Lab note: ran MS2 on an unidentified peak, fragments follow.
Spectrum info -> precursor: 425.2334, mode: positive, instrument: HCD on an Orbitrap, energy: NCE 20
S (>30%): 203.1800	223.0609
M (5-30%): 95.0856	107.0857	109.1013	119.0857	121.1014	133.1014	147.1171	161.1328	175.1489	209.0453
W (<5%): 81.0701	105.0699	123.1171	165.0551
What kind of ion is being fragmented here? [M+H-H2O]+
What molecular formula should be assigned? C26H34O6
Propose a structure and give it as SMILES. COc1cc2ccc(=O)oc2c(OC)c1OCC1C(C)=CCC2C(C)(C)C(O)CCC12C
Known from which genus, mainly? Achillea
